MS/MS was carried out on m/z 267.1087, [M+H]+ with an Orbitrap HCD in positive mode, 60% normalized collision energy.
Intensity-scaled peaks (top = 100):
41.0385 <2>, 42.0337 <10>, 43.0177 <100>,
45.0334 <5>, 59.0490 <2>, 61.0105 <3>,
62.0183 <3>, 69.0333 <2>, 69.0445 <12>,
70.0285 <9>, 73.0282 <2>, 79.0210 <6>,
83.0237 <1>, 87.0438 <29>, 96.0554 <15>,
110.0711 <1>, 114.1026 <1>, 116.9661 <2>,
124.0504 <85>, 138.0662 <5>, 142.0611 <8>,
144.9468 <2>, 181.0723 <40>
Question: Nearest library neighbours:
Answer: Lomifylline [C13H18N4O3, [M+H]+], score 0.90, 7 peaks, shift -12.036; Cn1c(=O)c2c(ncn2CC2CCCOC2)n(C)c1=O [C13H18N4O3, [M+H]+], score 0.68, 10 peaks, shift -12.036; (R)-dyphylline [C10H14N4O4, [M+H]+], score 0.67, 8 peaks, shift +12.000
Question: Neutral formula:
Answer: C11H14N4O4
Question: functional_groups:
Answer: imidazole; pyrimidine
Question: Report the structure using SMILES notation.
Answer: Cn1c(=O)c2c(ncn2CC2OCCO2)n(C)c1=O
Question: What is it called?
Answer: Doxofylline
